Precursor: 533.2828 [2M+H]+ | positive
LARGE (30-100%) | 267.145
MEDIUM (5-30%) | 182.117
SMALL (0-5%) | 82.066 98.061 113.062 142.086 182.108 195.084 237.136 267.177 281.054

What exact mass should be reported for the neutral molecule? 266.1379. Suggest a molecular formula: C12H18N4O3. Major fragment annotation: 267.145 C12H19N4O3+, 182.117 C10H16NO2+, 82.066 C5H8N+. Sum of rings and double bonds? 6. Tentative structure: CC1(C(=O)N2CCC(O)(Cn3ccnn3)C2)COC1. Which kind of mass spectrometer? Bruker timsTOF Pro 2. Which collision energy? stepped 20/40/60 eV. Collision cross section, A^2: 217.5.
